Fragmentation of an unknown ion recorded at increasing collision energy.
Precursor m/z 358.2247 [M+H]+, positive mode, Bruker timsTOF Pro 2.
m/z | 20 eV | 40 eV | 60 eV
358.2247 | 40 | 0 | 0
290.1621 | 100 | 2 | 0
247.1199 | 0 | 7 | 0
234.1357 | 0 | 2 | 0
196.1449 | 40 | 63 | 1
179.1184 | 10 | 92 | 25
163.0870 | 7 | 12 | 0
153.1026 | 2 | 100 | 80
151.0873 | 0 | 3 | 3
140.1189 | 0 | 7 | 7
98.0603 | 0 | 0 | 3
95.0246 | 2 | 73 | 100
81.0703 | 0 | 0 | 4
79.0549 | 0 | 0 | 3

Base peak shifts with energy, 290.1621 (C14H20N5O2+) first, then 95.0246 (C4H3N2O+) at the top of the ramp.
Formula: C19H27N5O2
Smiles: CCc1nnc(C2CCCN(C(=O)c3ccnn3C3CCCC3)C2C)o1
